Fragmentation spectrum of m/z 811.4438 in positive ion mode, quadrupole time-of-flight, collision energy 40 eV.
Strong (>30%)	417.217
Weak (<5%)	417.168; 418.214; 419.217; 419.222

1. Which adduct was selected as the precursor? [2M+Na]+
2. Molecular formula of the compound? C24H30N2O3
